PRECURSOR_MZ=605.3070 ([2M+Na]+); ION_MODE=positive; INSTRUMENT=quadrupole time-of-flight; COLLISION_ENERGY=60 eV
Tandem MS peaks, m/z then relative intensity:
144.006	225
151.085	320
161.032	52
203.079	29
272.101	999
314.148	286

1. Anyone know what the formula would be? C15H21N3O3
2. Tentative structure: CC(C)Oc1ncccc1C(=O)NC1CCCCNC1=O
